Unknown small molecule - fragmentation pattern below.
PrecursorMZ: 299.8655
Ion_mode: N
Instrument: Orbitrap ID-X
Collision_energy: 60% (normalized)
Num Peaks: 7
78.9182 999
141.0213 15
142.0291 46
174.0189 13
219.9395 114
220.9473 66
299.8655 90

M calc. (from [M-H]-): 299.8655 + 1.0073 = 300.8728 Da
The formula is C9H5Br2NO (-3.4 ppm, RDBE 7).
Consistent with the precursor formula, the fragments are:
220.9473 C9H4BrNO-, loss of a bromine radical (Br)
219.9395 C9H3BrNO-, loss of hydrogen bromide (BrH)
142.0291 C9H4NO-, loss of Br2
78.9182 Br-, loss of C9H4BrNO; bromide
Fragment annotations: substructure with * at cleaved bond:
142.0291 *c1cc2[nH]cc(C=O)c2cc1*
Molecule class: Organoheterocyclic compounds > Indoles and derivatives
Answer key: 5,6-Dibromo-1H-indole-3-carbaldehyde (C9H5Br2NO); SMILES Brc1cc2c(C=O)c[nH]c2cc1Br
